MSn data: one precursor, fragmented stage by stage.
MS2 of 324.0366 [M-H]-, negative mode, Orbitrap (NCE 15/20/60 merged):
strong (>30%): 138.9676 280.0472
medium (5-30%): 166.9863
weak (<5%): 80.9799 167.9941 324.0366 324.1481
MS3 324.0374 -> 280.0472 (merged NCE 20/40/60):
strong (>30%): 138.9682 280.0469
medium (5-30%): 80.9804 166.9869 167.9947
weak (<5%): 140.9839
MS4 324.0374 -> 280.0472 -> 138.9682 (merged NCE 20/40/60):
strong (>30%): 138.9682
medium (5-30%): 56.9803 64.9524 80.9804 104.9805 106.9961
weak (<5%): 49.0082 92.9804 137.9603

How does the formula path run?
C14H14NO4S2- -(CO2)-> C13H14NO2S2- -(C7H11NO2)-> C6H3S2-
What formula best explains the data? C14H15NO4S2
Inferred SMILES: O=C(O)c1sc2ccsc2c1CNC(=O)C1CCCCO1
